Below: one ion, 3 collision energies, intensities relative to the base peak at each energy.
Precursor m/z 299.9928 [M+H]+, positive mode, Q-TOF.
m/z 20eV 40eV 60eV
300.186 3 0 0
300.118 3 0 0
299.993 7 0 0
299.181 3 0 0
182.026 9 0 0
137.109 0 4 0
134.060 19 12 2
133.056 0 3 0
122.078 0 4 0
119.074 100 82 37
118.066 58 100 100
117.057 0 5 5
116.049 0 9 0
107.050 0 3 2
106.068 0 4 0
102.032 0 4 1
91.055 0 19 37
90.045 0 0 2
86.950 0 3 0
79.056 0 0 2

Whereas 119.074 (C8H9N+) is the most intense fragment under gentle conditions, 118.066 (C8H8N+) prevails under harsh ones.
fragments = 119.074 C8H9N+, 118.066 C8H8N+, 91.055 C7H7+
formula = C12H10ClNO2S2
smiles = O=S(=O)(c1ccc(Cl)s1)N1CCc2ccccc21
name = 1-[(5-chlorothiophen-2-yl)sulfonyl]-2,3-dihydro-1H-indole
